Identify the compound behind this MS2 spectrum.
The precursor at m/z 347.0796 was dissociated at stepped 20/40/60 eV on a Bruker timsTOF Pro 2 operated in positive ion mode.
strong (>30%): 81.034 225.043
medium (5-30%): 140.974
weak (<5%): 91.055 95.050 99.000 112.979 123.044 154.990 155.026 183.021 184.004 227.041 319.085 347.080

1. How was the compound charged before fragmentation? [M+H]+
2. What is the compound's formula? C17H15ClN2O4
3. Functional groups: benzene ring; furan; aryl chloride
4. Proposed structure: Clc1cc(-c2noc(CCc3ccco3)n2)cc2c1OCCCO2
5. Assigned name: 3-(9-chloro-3,4-dihydro-2H-1,5-benzodioxepin-7-yl)-5-[2-(furan-2-yl)ethyl]-1,2,4-oxadiazole
